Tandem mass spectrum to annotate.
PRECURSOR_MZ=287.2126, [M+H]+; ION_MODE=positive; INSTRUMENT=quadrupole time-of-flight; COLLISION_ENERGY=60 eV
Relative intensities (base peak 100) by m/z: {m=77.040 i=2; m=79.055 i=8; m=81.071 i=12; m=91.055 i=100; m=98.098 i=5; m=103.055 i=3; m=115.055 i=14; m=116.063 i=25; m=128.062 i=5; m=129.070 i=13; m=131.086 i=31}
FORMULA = C18H26N2O
GROUPS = amide; secondary amine; benzene ring
SMILES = CC(=O)NC1CCC(NCC2CCc3ccccc32)CC1
